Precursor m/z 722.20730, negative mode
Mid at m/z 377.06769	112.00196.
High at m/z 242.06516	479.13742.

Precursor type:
[M-H]-
Empirical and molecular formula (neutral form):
C34H36F3NO13
Annotated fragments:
242.06516 C8H11F3NO4-, 112.00196 C2HF3NO-
Which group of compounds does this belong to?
Anthracyclines
Which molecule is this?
Valrubicin
Tentative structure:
C1(OC2CC(NC(=O)C(F)(F)F)C(O)C(C)O2)CC(O)(C(=O)COC(=O)CCCC)Cc2c(O)c3c(c(O)c21)C(=O)c1c(OC)cccc1C3=O
Which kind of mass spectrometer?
Orbitrap ID-X
Which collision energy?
NCE 15%
